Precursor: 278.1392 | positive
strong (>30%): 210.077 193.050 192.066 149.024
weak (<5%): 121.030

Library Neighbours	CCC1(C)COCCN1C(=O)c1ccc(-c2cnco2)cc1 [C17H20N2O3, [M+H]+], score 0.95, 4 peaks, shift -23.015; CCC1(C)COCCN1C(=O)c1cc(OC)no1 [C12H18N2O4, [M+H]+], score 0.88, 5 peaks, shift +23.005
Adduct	[M+H]+
Formula	C15H19NO4
Precursor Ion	C15H20NO4+
Fragments	210.077 C10H12NO4+, 193.050 C10H9O4+, 192.066 C10H10NO3+, 149.024 C8H5O3+
Smiles	c1(C(=O)NCCOC2CCCC2)ccc(C(=O)O)cc1
Name	4-{[2-(cyclopentyloxy)ethyl]carbamoyl}benzoic acid
Instrument	Bruker timsTOF Pro 2
Collision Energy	20 eV
Ccs	168.8
